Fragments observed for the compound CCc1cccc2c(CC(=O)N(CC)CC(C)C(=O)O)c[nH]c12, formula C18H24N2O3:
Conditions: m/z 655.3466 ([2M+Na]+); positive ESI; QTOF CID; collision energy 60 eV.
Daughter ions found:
mz,intensity
136.074,46
154.084,9
182.095,3
226.085,100
CCS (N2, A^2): 238.0
